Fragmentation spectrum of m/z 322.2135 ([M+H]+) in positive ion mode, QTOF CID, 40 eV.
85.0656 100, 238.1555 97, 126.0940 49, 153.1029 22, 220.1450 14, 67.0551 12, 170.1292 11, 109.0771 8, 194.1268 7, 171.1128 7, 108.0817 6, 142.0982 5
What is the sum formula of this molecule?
C17H27N3O3
Equivalents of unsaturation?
6
Putative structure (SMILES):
C1CCC(OCCN2CCC(c3noc(C4CC4)n3)CC2)OC1
